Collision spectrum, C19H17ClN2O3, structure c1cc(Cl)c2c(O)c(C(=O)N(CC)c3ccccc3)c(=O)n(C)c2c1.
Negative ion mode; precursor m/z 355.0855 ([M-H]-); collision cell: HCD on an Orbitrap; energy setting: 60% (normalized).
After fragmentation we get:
<x>92.0501 93.0341 116.0500 118.0658 120.0814 208.0164</x>
<h>80 16 3 96 100 5</h>
<label>"C6H6N-" "" "C8H6N-" "C8H8N-" "C8H10N-" "C10H7ClNO2-"</label>
